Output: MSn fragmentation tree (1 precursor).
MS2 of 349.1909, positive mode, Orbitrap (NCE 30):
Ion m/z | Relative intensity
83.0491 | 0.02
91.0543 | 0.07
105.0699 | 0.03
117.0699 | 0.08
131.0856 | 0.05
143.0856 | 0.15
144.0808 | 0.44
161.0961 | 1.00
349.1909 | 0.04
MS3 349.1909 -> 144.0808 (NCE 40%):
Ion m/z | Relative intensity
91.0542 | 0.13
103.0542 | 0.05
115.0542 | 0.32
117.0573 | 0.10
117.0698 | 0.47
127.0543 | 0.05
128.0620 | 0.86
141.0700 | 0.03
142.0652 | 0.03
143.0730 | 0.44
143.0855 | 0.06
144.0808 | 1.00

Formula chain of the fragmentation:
C22H25N2O2+ -(C12H15NO2)-> C10H10N+
{"adduct": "[M+H]+", "formula": "C22H24N2O2", "class": "Indoles and derivatives / Indoles", "smiles": "O=C(NCCc1c[nH]c2ccccc12)C1(c2ccccc2)CCOCC1"}
